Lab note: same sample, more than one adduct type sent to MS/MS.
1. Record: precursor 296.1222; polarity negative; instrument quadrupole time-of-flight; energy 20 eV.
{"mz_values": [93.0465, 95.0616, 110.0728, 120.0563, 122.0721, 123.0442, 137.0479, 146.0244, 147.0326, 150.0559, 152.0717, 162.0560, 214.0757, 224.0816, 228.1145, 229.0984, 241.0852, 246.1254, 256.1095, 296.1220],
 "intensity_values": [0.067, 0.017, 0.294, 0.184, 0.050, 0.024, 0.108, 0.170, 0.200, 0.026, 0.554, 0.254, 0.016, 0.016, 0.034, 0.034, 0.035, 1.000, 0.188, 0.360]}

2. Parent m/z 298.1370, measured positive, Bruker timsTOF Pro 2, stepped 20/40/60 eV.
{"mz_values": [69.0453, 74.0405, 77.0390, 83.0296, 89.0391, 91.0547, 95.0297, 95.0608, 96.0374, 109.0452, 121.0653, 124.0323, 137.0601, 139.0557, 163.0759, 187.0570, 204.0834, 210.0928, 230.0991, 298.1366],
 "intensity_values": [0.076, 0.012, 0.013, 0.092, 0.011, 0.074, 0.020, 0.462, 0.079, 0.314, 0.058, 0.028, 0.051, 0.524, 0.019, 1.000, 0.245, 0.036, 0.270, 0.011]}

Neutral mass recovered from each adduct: 297.1295 from 296.1222 as [M-H]-, 297.1297 from 298.1370 as [M+H]+.
Q: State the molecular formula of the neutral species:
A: C14H17F2N3O2
Q: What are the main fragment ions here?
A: from the [M+H]+ precursor, 230.0991 C11H14F2NO2+; 187.0570 C9H9F2O2+; 139.0557 C8H8FO+; 109.0452 C7H6F+; 95.0608 C5H7N2+
Q: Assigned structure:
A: FC(F)Oc1ccc(OC)cc1CNC(C)c1ncc[nH]1
